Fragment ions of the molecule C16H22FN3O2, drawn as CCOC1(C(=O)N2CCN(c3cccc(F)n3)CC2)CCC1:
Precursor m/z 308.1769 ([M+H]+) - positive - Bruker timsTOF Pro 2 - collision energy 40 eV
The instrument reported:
(71.0500 : 56.5) "C4H7O+"
(96.0250 : 29.5) "C5H3FN+"
(99.0812 : 44.6) "C6H11O+"
(123.0366 : 21.3) "C6H4FN2+"
(139.0678 : 48.8) "C7H8FN2+"
(151.0674 : 20.0) "C8H8FN2+"
(165.0834 : 100.0) "C9H10FN2+"
(166.0805 : 28.8) "C8H9FN3+"
